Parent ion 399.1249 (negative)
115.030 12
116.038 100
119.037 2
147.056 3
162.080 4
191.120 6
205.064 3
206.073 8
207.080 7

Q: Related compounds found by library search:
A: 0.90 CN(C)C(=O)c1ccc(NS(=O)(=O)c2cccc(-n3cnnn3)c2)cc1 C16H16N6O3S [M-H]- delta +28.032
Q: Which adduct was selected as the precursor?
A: [M-H]-
Q: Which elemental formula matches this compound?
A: C18H20N6O3S
Q: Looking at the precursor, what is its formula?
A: C18H19N6O3S-
Q: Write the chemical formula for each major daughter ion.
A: 191.120 C11H15N2O-
Q: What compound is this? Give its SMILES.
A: CCN(CC)C(=O)c1ccc(NS(=O)(=O)c2cccc(-n3cnnn3)c2)cc1
Q: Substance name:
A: N,N-diethyl-4-[3-(1H-1,2,3,4-tetrazol-1-yl)benzenesulfonamido]benzamide
Q: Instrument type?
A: Bruker timsTOF Pro 2
Q: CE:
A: 60 eV
Q: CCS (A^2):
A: 196.4
